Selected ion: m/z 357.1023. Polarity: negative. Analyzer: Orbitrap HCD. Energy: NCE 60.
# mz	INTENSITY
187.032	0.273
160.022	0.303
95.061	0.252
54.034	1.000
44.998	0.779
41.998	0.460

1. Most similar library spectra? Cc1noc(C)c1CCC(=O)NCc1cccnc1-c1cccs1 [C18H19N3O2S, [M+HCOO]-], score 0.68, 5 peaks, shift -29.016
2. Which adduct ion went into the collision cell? [M+HCOO]-
3. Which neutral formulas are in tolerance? C12H21FO6S (-0.6 ppm), C8H17F5N4OS (-0.7 ppm), C16H16N4OS (-1.2 ppm), C17H22Cl2O (-2.2 ppm), C11H16F4N4S (+2.9 ppm); 25 CHNOPSFCl formulas within 5 ppm
4. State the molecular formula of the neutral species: C16H16N4OS
5. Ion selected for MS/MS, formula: C17H17N4O3S-
6. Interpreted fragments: 160.022 C9H6NS-; 95.061 C5H7N2-; 41.998 CNO-
7. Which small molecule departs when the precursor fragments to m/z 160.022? C8H11N3O3
